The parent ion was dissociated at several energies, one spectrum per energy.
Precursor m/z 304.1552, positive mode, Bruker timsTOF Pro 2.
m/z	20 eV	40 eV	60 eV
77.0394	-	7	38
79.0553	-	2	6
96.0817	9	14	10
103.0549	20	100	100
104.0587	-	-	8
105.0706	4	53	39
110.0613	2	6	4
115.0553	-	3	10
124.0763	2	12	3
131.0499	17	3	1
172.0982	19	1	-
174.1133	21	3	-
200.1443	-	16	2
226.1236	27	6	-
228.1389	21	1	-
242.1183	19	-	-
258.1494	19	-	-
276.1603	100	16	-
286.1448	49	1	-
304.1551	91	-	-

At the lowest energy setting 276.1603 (C16H22NO3+) is the base peak; at the highest, 103.0549 (C8H7+) is.
1. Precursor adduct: [M+H]+
2. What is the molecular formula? C17H21NO4
3. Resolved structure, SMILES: COCC1(C(=O)O)CCCN(C(=O)C2Cc3ccccc32)C1
4. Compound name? 1-{bicyclo[4.2.0]octa-1,3,5-triene-7-carbonyl}-3-(methoxymethyl)piperidine-3-carboxylic acid
